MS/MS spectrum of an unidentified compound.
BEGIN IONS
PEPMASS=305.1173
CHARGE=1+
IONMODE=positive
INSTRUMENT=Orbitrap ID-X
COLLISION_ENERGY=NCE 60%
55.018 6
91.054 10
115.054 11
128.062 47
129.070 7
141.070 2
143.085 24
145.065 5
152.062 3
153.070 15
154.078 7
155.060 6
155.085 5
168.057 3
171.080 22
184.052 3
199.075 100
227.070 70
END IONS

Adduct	[M+H]+
Formula	C20H16O3
Smiles	Cc1coc2cc3oc(=O)c(Cc4ccccc4)c(C)c3cc12
